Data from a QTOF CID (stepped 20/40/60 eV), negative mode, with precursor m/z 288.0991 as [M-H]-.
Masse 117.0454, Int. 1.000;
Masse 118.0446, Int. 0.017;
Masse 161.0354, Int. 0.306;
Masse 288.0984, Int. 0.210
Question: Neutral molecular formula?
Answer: C14H15N3O4
Question: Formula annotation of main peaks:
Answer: 117.0454 C7H5N2-
Question: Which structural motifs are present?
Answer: carboxylic acid, amide, pyridine, morpholine, pyrazole
Question: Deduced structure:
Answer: O=C(O)CC1CN(C(=O)c2cnn3ccccc23)CCO1
